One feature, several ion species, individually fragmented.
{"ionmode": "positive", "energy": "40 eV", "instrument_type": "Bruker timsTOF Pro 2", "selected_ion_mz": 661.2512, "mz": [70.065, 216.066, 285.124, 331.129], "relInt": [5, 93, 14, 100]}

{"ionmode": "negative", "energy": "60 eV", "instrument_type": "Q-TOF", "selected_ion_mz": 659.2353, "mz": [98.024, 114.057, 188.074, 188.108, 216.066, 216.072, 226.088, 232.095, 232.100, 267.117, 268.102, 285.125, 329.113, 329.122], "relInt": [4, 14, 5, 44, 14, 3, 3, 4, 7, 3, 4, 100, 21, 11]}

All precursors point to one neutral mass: 330.1220 from 661.2512 as [2M+H]+, 330.1213 from 659.2353 as [2M-H]-.
formula	C17H18N2O5
fragments	from the [2M-H]- precursor, 329.113 C17H17N2O5-, 285.125 C16H17N2O3-, 216.066 C12H10NO3-, 188.108 C12H14NO-, 114.057 C5H8NO2-
smiles	O=C1CC(Cc2ccc(C(=O)N3CCCC3C(=O)O)cc2)C(=O)N1
name	1-{4-[(2,5-dioxopyrrolidin-3-yl)methyl]benzoyl}pyrrolidine-2-carboxylic acid
